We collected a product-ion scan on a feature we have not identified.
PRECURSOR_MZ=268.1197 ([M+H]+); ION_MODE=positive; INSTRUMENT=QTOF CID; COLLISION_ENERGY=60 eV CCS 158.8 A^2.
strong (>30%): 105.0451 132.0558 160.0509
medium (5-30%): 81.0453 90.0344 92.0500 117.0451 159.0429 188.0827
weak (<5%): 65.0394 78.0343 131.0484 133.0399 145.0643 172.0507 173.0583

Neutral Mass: 267.1120
Formula: C14H13N5O
Rdbe: 11
Smiles: CCn1c(NC(=O)c2ccncn2)nc2ccccc21
